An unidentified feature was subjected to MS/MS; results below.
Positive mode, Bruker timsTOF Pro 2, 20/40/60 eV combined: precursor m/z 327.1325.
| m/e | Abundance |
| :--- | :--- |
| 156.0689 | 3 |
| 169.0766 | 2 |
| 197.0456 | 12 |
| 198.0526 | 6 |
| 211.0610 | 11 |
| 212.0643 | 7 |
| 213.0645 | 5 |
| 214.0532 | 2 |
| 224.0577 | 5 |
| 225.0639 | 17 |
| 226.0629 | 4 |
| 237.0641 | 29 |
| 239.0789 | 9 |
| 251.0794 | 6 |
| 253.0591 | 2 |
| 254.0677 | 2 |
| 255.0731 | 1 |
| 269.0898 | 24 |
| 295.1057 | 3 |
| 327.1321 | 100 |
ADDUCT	[M+H]+
FORMULA	C16H17F3N2O2
SMILES	COC1CC(CO)N(c2ccnc3cc(C(F)(F)F)ccc23)C1
